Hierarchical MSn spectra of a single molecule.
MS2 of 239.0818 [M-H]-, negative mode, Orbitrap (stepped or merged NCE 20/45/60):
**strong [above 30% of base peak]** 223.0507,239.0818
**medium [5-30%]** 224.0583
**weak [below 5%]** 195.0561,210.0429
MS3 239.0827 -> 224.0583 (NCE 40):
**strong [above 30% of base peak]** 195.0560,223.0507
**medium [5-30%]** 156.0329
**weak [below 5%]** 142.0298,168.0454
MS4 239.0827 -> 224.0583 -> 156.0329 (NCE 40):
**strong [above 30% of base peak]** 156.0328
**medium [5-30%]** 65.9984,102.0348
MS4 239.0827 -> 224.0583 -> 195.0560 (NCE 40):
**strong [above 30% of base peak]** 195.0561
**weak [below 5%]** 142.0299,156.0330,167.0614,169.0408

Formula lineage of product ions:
C14H11N2O2- -(CH3)-> C13H8N2O2- -(CHO)-> C12H7N2O-
Question: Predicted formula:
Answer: C14H12N2O2
Question: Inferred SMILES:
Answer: CC(C)c1nc2c([nH]1)C(=O)C(=O)c1ccccc1-2
